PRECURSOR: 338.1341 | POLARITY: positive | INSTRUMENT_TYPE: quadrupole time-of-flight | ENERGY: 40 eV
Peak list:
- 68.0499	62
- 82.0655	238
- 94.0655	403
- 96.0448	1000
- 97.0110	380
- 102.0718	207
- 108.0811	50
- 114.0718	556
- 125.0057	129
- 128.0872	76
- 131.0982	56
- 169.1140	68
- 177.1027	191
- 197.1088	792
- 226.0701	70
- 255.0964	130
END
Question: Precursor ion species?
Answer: [M+H]+
Question: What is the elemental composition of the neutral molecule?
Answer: C16H20FN3O2S
Question: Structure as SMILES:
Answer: Cc1cc(CN2CC(F)CC2CNC(=O)Cc2cccs2)on1
